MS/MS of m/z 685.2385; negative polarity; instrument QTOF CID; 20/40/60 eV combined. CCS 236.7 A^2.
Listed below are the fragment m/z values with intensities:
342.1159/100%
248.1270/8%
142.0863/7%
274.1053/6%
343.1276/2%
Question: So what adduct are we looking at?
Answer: [2M-H]-
Question: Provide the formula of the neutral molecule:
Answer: C16H19F2NO5
Question: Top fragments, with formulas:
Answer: 342.1159 C16H18F2NO5-, 142.0863 C7H12NO2-
Question: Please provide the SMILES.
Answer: CC1CC(C(=O)O)CN(Cc2cc3c(cc2OC(F)F)OCO3)C1
Question: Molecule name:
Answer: 1-{[6-(difluoromethoxy)-1,3-dioxaindan-5-yl]methyl}-5-methylpiperidine-3-carboxylic acid
